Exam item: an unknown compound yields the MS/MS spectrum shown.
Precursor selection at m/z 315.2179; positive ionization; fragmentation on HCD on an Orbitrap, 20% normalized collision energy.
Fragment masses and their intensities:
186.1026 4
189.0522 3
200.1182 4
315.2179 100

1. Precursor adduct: [M+H]+
2. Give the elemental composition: C18H26N4O
3. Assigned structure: Cc1ccc2ncnc(N3CCN(CC(C)(C)O)CC3C)c2c1
